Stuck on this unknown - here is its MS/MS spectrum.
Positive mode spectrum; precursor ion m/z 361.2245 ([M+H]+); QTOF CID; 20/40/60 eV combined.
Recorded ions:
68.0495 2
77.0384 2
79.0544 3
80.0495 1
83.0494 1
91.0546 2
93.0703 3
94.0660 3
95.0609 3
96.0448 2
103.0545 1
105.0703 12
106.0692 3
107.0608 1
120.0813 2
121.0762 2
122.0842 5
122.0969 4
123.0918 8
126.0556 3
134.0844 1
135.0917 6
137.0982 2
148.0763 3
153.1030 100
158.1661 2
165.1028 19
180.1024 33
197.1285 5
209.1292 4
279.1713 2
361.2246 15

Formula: C19H28N4O3
Groups: methoxy, urea, pyrrolidine, pyrazole
Smiles: COC1C2CC3CN(C(=O)NCC4CCOC4c4ccnn4C)C1C3C2
